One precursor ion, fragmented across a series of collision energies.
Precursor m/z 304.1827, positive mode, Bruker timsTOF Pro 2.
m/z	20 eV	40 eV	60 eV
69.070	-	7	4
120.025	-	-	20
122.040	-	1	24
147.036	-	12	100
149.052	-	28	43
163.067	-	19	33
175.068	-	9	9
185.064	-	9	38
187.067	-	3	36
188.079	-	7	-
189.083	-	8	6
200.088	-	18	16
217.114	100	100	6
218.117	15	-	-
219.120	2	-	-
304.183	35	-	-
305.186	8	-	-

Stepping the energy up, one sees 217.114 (C13H14FN2+) lose its lead to 147.036 (C8H4FN2+).
ADDUCT	[M+H]+
FRAGMENTS	217.114 C13H14FN2+, 200.088 C13H11FN+, 187.067 C11H8FN2+, 185.064 C12H8FN+, 163.067 C9H8FN2+, 149.052 C8H6FN2+, 147.036 C8H4FN2+, 122.040 C7H5FN+
FORMULA	C17H22FN3O
SMILES	N#Cc1cc(F)ccc1N1CCC(CN2CCOCC2)CC1
